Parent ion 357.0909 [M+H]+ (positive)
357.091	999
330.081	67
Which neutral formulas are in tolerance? C18H14ClFN4O (-1.1 ppm), C9H16F4N2O8 (-1.8 ppm), C12H17N6O3PS (+4.4 ppm), C11H10F6N6O (+4.5 ppm); 62 CHNOPSFCl formulas within 5 ppm. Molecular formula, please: C18H14ClFN4O. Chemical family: 1,4-benzodiazepines. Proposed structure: COc1cc2c(cc1F)C(c1ccccc1Cl)=NC1=C(C)NNC1=N2. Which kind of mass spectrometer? Orbitrap ID-X. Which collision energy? 20% (normalized).
